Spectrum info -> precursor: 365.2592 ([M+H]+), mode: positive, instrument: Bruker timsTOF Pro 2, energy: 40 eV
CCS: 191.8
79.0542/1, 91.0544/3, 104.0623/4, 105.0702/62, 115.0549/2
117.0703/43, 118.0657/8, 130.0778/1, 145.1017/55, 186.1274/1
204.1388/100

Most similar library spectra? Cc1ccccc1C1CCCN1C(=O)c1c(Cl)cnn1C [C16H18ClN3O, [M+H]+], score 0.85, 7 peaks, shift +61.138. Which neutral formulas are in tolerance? C16H34ClFN6 (+0.5 ppm), C24H32N2O (+1.3 ppm), C18H34F2N2O3 (-5.0 ppm), C17H37N2O4P (+7.8 ppm); 18 CHNOPSFCl formulas within 10 ppm. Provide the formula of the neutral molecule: C24H32N2O. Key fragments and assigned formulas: 204.1388 C13H18NO+; 145.1017 C11H13+; 105.0702 C8H9+. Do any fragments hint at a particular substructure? 91.0544 = benzyl/tropylium. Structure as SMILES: OC1CCN(Cc2ccccc2CNCc2ccc(C3CCC3)cc2)CC1. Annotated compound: 1-{[2-({[(4-cyclobutylphenyl)methyl]amino}methyl)phenyl]methyl}piperidin-4-ol.
